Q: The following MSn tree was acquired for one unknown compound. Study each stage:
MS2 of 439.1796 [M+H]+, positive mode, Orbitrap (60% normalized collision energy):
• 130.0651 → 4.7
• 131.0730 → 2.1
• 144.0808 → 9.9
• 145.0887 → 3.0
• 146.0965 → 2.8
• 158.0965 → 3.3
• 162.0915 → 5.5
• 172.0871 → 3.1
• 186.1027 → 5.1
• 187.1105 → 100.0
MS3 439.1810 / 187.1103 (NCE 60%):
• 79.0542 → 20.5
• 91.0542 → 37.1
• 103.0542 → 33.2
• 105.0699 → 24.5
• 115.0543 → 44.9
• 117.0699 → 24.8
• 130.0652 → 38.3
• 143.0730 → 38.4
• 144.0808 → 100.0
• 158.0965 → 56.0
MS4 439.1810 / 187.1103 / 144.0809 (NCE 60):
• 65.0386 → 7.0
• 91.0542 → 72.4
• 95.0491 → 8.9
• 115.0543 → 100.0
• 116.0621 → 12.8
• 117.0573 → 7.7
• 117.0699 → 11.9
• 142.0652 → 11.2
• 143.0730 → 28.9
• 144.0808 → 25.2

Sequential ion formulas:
C23H27N4O3S+, minus C12H14NO3S gives C11H13N3+, minus CH3N2 gives C10H10N+
1. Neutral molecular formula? C23H26N4O3S
2. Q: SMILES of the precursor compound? CC(=O)N1CCc2ccc(S(=O)(=O)Nc3cc(-c4cc(C)cc(C)c4)[nH]n3)cc2CC1
